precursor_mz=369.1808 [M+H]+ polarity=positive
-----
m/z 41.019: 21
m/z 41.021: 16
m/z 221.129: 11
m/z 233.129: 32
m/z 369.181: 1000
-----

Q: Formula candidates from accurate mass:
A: C21H24N2O4 (-0.2 ppm), C12H26FN6O4P (-0.5 ppm), C13H28N4O6S (+1.5 ppm), C17H28F3O3P (+1.9 ppm), C12H23F3N8S (+4.5 ppm); 33 CHNOPSFCl formulas within 5 ppm
Q: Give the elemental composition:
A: C21H24N2O4
Q: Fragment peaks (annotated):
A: 233.129 C13H17N2O2+
Q: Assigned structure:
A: COc1cc(NC(=O)COc2cccc(C)c2)ccc1N1CCCCC1=O
Q: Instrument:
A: Orbitrap ID-X
Q: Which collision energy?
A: NCE 20
